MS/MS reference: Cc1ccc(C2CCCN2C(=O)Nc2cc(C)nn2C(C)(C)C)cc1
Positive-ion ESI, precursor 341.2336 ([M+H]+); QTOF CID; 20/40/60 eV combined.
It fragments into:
| MZ | INTENSITY (%) |
| :-: | :-: |
| 98.072 | 7 |
| 105.070 | 13 |
| 117.071 | 6 |
| 124.051 | 21 |
| 130.078 | 11 |
| 145.102 | 46 |
| 162.129 | 6 |
| 285.172 | 100 |
Ion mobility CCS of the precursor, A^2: 184.0
